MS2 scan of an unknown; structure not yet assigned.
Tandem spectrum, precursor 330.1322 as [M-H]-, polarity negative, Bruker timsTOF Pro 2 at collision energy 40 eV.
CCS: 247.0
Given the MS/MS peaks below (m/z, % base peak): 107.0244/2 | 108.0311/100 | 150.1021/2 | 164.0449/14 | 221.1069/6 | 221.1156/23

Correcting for [M-H]-, the parent compound comes out at 330.1322 + 1.0073 = 331.1395 Da.
Elemental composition C14H17N7O3 (+0.6 ppm, RDBE 10), picked from 47 formulas within 10 ppm.
The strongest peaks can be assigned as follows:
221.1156 C9H13N6O-, loss of C5H3NO2
108.0311 C3H2N5-, loss of C11H14N2O3
Assign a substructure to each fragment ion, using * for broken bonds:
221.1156 *NC(CC(C)C)c1nc(-c2nnc[nH]2)no1
Match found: C14H17N7O3 / Cc1ocnc1C(=O)NC(CC(C)C)c1nc(-c2nnc[nH]2)no1
